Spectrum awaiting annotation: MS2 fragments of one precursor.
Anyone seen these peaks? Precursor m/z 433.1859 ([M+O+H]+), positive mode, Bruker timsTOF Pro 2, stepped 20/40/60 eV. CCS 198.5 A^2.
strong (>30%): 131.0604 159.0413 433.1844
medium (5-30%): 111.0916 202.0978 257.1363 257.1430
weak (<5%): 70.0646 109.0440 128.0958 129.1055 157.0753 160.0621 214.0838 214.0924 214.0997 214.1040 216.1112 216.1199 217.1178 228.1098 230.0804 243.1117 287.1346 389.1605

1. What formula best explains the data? C22H23F3N4O
2. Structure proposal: FC(F)(F)c1ccc(CN2CCCN(Cc3nc(-c4ccccc4)no3)CC2)cc1
